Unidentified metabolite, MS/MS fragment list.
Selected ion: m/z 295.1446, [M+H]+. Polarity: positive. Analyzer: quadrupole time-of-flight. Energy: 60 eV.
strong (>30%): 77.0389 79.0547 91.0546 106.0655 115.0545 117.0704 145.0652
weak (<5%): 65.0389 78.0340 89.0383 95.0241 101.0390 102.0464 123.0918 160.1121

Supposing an [M+H]+ ion, M works out to 295.1446 - 1.0073 = 294.1373 Da.
How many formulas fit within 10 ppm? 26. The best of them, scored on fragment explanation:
C18H18N2O2 +1.7 ppm, 100%
C15H19FN2O3 -2.2 ppm, 100%
C13H19ClN6 +4.6 ppm, 100%
Explained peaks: C18H18N2O2 ties C13H19ClN6. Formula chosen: C18H18N2O2 (+1.7 ppm, RDBE 11).
Candidate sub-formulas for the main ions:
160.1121 C11H14N+, loss of C7H5NO2
145.0652 C10H9O+, loss of C8H10N2O
117.0704 C9H9+, loss of C9H10N2O2
115.0545 C9H7+, loss of C9H12N2O2
106.0655 C7H8N+, loss of C11H11NO2
91.0546 C7H7+, loss of C11H12N2O2
77.0389 C6H5+, loss of C12H14N2O2; phenyl
Cleaved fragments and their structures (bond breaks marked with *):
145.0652 *Cc1coc2cc(C)ccc12
106.0655 *Cc1cc(C)ccn1
We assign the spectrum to 2-(6-methyl-1-benzofuran-3-yl)-N-[(4-methylpyridin-2-yl)methyl]acetamide, formula C18H18N2O2, SMILES Cc1ccnc(CNC(=O)Cc2coc3cc(C)ccc23)c1.
